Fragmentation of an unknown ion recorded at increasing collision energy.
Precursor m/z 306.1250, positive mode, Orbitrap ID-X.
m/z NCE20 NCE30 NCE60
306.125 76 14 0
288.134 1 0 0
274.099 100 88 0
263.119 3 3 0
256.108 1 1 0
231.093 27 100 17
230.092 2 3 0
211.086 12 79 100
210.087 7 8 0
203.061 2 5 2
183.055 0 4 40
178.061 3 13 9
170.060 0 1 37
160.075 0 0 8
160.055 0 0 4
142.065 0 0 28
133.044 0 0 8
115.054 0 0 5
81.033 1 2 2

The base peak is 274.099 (C14H13FN3O2+) when the collision energy is low and 211.086 (C13H11N2O+) when it is high.
Q: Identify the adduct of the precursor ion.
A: [M+H]+
Q: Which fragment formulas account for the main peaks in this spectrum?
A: 274.099 C14H13FN3O2+, 231.093 C13H12FN2O+, 211.086 C13H11N2O+, 183.055 C11H7N2O+, 178.061 C8H8N3O2+, 170.060 C11H8NO+, 142.065 C10H8N+
Q: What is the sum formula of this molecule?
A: C15H16FN3O3
Q: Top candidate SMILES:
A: COCCN1CC2=C(C1=O)C(c1ccccc1F)NC(=O)N2
